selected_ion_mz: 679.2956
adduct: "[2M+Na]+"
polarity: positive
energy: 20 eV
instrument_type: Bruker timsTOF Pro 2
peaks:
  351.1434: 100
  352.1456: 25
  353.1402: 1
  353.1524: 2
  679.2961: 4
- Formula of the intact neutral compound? C17H20N4O3
- Interpreted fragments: 351.1434 C17H20N4NaO3+
- Rings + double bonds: 10
